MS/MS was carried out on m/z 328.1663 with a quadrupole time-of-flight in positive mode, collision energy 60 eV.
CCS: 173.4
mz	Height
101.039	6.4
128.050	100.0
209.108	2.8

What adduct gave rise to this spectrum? [M+H]+
Formula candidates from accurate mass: C18H21N3O3 (+2.2 ppm), C13H21F4N3O2 (+6.2 ppm), C11H26N3O6P (+9.5 ppm); 36 CHNOPSFCl formulas within 10 ppm
Give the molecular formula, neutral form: C18H21N3O3
Annotated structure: CNC(=O)C1(COC)CCCN1C(=O)c1ccc2ccccc2n1
